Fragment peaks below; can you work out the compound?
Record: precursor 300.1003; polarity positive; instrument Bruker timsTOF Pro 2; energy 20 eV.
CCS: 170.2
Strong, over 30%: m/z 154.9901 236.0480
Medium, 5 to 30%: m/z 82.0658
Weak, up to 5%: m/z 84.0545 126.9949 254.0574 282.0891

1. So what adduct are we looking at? [M+H]+
2. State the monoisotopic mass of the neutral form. 299.0924
3. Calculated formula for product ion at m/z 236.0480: C12H11ClNO2+
4. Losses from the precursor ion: H2O (water) to 282.0891
5. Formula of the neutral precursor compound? C14H18ClNO4
6. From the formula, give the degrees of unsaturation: 6
7. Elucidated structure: CCOC1CC(O)(CNC(=O)c2ccc(Cl)c(O)c2)C1
